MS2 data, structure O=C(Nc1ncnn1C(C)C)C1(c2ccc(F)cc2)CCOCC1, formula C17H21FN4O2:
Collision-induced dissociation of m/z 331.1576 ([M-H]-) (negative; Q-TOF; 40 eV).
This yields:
pk 83.037 4 (C2H3N4-), pk 109.016 9 (C3HN4O-), pk 111.030 6 (C3H3N4O-), pk 121.045 8 (C8H6F-), pk 139.055 2 (C11H7-), pk 147.061 7 (C10H8F-), pk 148.035 2, pk 149.076 3 (C10H10F-), pk 153.076 2, pk 159.062 17 (C11H8F-), pk 175.056 14, pk 177.072 80 (C11H10FO-), pk 179.088 100 (C11H12FO-), pk 289.112 9 (C14H14FN4O2-), pk 331.157 48 (C17H20FN4O2-)
CCS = 174.9
